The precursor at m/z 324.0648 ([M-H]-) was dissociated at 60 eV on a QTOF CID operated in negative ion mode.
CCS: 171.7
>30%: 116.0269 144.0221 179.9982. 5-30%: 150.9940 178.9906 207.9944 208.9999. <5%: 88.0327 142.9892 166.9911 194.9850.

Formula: C15H16ClNO5
Predicted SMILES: O=c1cc(CN2CC(O)CC2CO)c2cc(Cl)c(O)cc2o1
